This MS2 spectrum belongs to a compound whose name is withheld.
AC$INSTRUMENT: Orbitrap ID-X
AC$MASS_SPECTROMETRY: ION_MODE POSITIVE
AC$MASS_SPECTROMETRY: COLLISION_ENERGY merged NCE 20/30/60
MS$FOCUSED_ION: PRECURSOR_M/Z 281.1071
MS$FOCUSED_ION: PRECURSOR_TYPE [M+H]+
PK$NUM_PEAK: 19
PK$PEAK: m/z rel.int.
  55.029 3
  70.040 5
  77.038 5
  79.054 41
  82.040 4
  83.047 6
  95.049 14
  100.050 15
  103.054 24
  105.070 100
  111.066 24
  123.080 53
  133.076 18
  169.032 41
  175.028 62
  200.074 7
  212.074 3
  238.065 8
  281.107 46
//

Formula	C12H16N4O2S
Smiles	Cc1ccc(S(=O)(=O)N(C)Cc2ncn[nH]2)c(C)c1
